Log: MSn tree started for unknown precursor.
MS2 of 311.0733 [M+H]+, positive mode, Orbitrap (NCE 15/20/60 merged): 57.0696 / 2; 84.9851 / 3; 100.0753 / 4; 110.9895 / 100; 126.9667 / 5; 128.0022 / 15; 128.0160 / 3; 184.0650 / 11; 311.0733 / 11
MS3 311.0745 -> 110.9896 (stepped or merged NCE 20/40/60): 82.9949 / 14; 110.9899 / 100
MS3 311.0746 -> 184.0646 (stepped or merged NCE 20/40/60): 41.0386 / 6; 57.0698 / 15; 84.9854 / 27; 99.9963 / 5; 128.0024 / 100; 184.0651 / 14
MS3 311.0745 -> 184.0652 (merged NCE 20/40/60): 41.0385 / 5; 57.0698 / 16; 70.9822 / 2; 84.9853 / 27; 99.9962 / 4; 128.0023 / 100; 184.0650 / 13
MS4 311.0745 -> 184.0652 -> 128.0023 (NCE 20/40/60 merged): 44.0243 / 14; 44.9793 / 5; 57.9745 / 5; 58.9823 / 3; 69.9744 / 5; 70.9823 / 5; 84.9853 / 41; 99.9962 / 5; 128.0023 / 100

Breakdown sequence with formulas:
C11H15N6OS2+ -(C6H12N6S)-> C5H3OS+
C11H15N6OS2+ -(C5H5NOS)-> C6H10N5S+ -(C4H8)-> C2H2N5S+
MolecularFormula: C11H14N6OS2
Predicted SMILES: CCCCn1nnc(NC(=S)NC(=O)c2cccs2)n1
